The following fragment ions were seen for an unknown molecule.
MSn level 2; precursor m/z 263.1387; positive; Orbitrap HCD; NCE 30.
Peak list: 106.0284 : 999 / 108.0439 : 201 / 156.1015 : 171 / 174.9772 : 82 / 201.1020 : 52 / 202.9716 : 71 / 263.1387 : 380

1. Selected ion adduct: [M+H]+
2. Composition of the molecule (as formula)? C14H18N2O3
3. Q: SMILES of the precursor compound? O=C(O)CCC1CCCN(C(=O)c2cccnc2)C1
4. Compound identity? 3-[1-(pyridine-3-carbonyl)piperidin-3-yl]propanoic acid
